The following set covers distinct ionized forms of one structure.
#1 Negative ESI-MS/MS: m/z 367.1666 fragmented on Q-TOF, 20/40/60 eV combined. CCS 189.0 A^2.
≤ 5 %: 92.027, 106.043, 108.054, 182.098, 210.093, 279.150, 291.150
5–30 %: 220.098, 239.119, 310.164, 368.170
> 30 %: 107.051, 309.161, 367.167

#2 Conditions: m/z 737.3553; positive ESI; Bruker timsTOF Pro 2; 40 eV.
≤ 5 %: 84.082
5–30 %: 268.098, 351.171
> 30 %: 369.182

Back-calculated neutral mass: 368.1739 from 367.1666 as [M-H]-, 368.1740 from 737.3553 as [2M+H]+.
Question: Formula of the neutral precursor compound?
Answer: C21H24N2O4
Question: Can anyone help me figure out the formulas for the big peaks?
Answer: from the [2M+H]+ precursor, 369.182 C21H25N2O4+, 351.171 C21H23N2O3+, 268.098 C16H14NO3+
Question: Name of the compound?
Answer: N-[3-(3-hydroxypiperidine-1-carbonyl)phenyl]-2-(3-methylphenoxy)acetamide
Question: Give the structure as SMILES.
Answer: Cc1cccc(OCC(=O)Nc2cccc(C(=O)N3CCCC(O)C3)c2)c1
